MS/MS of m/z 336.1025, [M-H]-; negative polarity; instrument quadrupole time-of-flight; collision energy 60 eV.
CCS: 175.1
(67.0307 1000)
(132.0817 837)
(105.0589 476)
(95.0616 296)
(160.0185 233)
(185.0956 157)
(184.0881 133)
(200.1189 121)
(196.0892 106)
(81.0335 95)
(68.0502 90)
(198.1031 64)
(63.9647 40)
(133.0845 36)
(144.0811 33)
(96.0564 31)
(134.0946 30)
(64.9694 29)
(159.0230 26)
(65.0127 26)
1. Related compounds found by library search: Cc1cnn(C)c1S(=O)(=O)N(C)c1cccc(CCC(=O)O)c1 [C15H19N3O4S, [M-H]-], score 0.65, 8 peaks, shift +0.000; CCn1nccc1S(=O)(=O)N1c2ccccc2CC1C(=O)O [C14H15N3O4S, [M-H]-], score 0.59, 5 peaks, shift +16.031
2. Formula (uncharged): C15H19N3O4S
3. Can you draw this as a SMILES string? CCn1nccc1S(=O)(=O)N(C)c1cccc(CCC(=O)O)c1
